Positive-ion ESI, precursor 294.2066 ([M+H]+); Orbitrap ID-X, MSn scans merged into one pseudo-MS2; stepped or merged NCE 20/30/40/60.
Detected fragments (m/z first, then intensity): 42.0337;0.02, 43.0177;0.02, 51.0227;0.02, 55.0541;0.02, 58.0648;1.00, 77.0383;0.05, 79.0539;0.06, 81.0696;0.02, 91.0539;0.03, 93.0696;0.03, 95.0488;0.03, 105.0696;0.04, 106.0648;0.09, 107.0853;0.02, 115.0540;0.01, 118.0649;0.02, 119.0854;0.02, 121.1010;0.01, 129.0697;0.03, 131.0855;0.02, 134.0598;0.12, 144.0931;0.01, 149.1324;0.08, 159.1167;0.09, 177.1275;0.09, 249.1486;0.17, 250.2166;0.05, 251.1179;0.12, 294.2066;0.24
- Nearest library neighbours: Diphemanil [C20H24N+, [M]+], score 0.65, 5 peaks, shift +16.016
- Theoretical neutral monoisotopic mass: 293.1991
- Best-fit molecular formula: C17H27NO3
- Unsaturation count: 5
- What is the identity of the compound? DMAPT
- Predicted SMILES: CC1=CCCC2(C)OC2C2OC(=O)C(CN(C)C)C2CC1
